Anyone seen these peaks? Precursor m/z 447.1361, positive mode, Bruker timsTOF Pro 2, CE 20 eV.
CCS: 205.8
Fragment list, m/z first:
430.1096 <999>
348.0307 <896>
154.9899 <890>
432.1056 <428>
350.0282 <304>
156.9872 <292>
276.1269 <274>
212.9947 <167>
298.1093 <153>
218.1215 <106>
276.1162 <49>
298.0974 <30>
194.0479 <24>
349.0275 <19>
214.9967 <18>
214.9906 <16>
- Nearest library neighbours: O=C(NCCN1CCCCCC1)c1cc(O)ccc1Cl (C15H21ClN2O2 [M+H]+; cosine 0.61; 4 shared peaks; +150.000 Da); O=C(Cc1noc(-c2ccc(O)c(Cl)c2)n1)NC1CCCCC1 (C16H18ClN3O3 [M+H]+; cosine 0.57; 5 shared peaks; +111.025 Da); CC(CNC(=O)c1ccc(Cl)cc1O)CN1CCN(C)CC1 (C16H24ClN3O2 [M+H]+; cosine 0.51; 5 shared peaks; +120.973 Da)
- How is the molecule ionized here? [M+NH4]+
- How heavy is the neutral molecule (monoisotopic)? 429.1013
- Candidate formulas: C18H21F6NS2 (+0.7 ppm), C19H24ClNO6S (+2.3 ppm), C17H15N7O7 (-2.4 ppm), C14H22Cl2FN5O5 (+9.5 ppm), C17H21ClF5N3S (-9.8 ppm); 244 CHNOPSFCl formulas within 10 ppm
- Which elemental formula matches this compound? C19H24ClNO6S
- What's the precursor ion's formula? C19H28ClN2O6S+
- What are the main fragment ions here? 430.1096 C19H25ClNO6S+; 348.0307 C13H15ClNO6S+; 276.1269 C12H22NO4S+; 212.9947 C9H6ClO4+; 154.9899 C7H4ClO2+
- Losses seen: H3N (ammonia from the adduct) to 430.1096
- SMILES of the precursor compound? O=S1(=O)CCC(N(C(=O)COC(=O)c2cc(Cl)ccc2O)C2CCCCC2)C1
